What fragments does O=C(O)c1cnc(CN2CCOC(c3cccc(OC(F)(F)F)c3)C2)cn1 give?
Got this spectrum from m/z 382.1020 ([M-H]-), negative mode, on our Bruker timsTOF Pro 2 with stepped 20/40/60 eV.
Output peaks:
mz,intensity
84.991,74
120.056,6
203.032,9
338.113,100
382.103,98
CCS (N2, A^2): 199.7
